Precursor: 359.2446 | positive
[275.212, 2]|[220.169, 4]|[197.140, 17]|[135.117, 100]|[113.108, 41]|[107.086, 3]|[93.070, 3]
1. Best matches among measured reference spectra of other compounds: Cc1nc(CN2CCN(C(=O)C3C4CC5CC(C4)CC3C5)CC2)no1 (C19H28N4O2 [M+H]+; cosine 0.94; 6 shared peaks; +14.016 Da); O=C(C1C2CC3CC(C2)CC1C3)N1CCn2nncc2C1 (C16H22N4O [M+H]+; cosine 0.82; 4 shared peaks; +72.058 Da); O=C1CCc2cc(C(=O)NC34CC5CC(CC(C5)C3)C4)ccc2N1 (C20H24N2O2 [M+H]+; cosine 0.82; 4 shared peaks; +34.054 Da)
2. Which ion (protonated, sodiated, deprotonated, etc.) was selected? [M+H]+
3. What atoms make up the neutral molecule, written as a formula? C20H30N4O2
4. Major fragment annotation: 220.169 C14H22NO+, 197.140 C9H17N4O+, 135.117 C10H15+, 113.108 C6H13N2+, 93.070 C7H9+
5. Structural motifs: amide; tertiary amine
6. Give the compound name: 1-(adamantane-2-carbonyl)-4-[(5-methyl-1,2,4-oxadiazol-3-yl)methyl]-1,4-diazepane
7. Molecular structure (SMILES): Cc1nc(CN2CCCN(C(=O)C3C4CC5CC(C4)CC3C5)CC2)no1
8. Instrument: Bruker timsTOF Pro 2
9. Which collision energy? 40 eV
10. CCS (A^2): 188.9
